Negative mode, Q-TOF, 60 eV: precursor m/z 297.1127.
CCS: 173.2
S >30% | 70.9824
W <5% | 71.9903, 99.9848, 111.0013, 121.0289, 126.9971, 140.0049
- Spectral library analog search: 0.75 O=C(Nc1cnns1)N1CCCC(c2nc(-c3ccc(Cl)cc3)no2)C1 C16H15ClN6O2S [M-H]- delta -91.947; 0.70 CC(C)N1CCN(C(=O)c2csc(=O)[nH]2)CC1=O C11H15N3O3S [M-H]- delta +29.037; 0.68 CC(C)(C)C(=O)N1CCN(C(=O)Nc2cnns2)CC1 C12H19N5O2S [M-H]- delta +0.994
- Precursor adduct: [M-H]-
- Elemental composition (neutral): C11H18N6O2S
- Structure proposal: CC(C)(C(N)=O)N1CCN(C(=O)Nc2cnns2)CC1
